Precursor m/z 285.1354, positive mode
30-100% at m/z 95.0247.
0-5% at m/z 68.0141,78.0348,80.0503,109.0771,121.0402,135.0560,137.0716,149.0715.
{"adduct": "[M+H]+", "formula": "C15H16N4O2", "rdbe": "10", "smiles": "O=C(c1cnn(C2CCC2)c1)N1CCOc2ncccc21", "instrument": "Bruker timsTOF Pro 2", "collision_energy": "60 eV", "ccs": "171.3"}
